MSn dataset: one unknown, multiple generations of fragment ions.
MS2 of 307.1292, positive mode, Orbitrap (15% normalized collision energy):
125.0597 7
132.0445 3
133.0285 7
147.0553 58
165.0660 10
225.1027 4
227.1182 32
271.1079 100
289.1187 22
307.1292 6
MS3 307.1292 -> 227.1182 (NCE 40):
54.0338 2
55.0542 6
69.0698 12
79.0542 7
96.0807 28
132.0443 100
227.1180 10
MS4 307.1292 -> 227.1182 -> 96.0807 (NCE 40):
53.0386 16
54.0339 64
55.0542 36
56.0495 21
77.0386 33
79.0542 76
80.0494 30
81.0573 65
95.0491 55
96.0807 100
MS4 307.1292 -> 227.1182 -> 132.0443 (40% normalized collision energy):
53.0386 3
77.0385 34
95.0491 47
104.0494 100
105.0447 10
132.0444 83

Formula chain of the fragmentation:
C15H19N2O5+ -(CH4O4)-> C14H15N2O+ -(C8H5NO)-> C6H10N+
C15H19N2O5+ -(CH4O4)-> C14H15N2O+ -(C6H9N)-> C8H6NO+
ADDUCT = [M+H]+
FORMULA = C15H18N2O5
SMILES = O=C(O)CCCCCC(=O)NN=Cc1ccccc1C(=O)O
NAME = IDE1
